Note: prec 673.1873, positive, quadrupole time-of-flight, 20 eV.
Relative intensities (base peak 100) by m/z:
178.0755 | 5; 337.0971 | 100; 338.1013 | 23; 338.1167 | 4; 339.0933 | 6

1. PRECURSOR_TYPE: [2M+H]+
2. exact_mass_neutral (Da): 336.0892
3. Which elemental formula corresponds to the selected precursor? C28H33N8O8S2+
4. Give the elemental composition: C14H16N4O4S
5. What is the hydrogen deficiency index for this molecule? 9
6. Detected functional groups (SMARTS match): amide, aniline nitrogen, sulfonamide, benzene ring, pyrazole
7. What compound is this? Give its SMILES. Cc1n[nH]c(C)c1S(=O)(=O)N1CC(C(N)=O)Oc2ccccc21
